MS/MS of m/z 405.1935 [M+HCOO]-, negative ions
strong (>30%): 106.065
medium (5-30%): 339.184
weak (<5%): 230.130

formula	C19H25FN4O2
rdbe	9
smiles	Cc1ccc(CC(=O)NCC2CC(F)CN2Cc2c(C)noc2C)cn1
instrument	Bruker timsTOF Pro 2
collision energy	40 eV
ccs	202.7
